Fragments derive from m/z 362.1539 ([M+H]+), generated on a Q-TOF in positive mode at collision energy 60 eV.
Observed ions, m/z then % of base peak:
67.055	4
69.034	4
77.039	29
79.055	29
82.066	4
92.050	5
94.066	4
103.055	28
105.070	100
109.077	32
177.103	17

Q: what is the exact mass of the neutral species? 361.1460. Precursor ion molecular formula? C18H24N3O3S+. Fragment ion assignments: 177.103 C10H13N2O+, 109.077 C6H9N2+, 105.070 C8H9+, 103.055 C8H7+, 82.066 C5H8N+, 77.039 C6H5+, 67.055 C5H7+. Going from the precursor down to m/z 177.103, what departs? C8H11NO2S. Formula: C18H23N3O3S. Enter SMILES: Cc1ccc(S(=O)(=O)NC2(c3noc(C4CC4)n3)CCCC2)cc1C.
